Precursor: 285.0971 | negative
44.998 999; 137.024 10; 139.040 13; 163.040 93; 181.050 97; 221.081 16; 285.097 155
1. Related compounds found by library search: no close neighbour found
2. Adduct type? [M+HCOO]-
3. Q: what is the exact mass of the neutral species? 240.0998
4. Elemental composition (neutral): C12H16O5
5. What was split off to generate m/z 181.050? C4H8O3
6. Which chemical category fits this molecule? Organic oxygen compounds > Organooxygen compounds > Carbonyl compounds
7. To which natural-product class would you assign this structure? Terpenoids; Meroterpenoids
8. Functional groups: ketone, alcohol, epoxide
9. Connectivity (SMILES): CC(C)(O)C1OC1C1=CC(=O)C2(C)OC2C1O
10. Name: Acremine I
11. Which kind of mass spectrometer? Orbitrap ID-X
12. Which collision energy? 15% (normalized)
